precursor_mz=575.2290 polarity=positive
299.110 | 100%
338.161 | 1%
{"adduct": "[2M+Na]+", "formula": "C11H15F3N4O", "fragments": "299.110 C11H15F3N4NaO+", "rdbe": "5", "instrument": "Bruker timsTOF Pro 2", "collision_energy": "20 eV", "ccs": "238.9"}
